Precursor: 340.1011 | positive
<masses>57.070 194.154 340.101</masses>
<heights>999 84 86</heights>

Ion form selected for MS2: [M+H]+
Formula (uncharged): C15H22BrN3O
Precursor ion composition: C15H23BrN3O+
Which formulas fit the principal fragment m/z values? 194.154 C12H20NO+; 57.070 C4H9+
SMILES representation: C1C2CCC(CC1n1cc(Br)cn1)N2C(=O)C(C)(C)C
Instrument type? Orbitrap ID-X
Collision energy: 30% (normalized)
